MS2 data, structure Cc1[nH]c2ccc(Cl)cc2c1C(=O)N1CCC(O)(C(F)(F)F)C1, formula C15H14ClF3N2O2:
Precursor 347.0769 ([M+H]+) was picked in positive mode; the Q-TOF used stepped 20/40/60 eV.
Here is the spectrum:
S (above 30% of base peak):
182.0431, 192.0216, 347.0779
M (5-30%):
91.0357, 109.0261, 139.0370, 164.0275
CCS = 174.4
